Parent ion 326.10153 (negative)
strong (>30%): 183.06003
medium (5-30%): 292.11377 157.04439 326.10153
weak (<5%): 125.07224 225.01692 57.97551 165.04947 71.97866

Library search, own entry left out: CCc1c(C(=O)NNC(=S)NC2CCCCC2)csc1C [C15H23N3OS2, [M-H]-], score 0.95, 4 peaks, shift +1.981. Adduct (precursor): [M-H]-. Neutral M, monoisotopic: 327.1075. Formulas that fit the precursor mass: C9H16F3N7OS (-0.3 ppm), C11H14FN7O4 (-1.0 ppm), C13H18ClN5O3 (-3.1 ppm), C14H21N3O2S2 (+3.9 ppm); 27 CHNOPSFCl formulas within 5 ppm. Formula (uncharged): C14H21N3O2S2. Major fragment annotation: 183.06003 C8H11N2OS-; 157.04439 C6H9N2OS-. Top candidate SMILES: CCc1c(C(=O)NNC(=S)NCC2CCCO2)csc1C. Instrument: Orbitrap ID-X. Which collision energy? 30% (normalized).
